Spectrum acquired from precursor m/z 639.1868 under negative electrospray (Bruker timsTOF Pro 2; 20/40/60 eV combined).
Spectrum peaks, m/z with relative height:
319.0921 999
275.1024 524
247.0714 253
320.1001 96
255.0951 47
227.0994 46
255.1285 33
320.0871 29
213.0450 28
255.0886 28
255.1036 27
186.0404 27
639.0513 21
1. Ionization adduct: [2M-H]-
2. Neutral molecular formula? C16H14F2N2O3
3. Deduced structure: c1(O)ccc(F)c(C=Cc2ncc(C(=O)O)c(C(C)C)n2)c1F
